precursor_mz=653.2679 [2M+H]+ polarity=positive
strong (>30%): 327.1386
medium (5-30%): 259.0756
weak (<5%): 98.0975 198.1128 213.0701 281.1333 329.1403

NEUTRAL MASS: 326.1300
FORMULA: C15H22N2O4S
SMILES: C1CCC(N2CC(C(=O)NC3(C(=O)O)CCSC3)CC2=O)C1
NAME: 3-(1-cyclopentyl-5-oxopyrrolidine-3-amido)thiolane-3-carboxylic acid
INSTRUMENT: Bruker timsTOF Pro 2
COLLISION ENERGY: 40 eV
CCS: 249.3
